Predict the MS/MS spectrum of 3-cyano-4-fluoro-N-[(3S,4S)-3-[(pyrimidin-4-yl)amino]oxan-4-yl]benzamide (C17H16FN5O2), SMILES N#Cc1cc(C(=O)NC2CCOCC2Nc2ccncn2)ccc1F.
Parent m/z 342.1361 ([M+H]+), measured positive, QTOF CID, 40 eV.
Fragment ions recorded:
| ProductMz | Relative intensity |
| --- | --- |
| 83.0492 | 0.31 |
| 96.0558 | 1.00 |
| 108.0557 | 0.35 |
| 148.0198 | 0.88 |
| 148.0873 | 0.20 |
| 150.0667 | 0.22 |
| 160.0872 | 0.20 |
| 178.0980 | 0.55 |
Ion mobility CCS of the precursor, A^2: 186.0
